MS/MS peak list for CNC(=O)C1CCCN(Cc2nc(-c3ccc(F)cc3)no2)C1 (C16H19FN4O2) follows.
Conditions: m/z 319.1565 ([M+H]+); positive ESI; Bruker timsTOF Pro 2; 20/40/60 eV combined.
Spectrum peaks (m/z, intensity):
low abundance [0-5%]: [96.082 [C6H10N+]; 124.077]
less abundant [5-30%]: [84.081 [C5H10N+]; 112.077 [C6H10NO+]; 319.157 [C16H20FN4O2+]]
abundant [30-100%]: [155.119 [C8H15N2O+]]
Ion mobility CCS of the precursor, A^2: 178.5
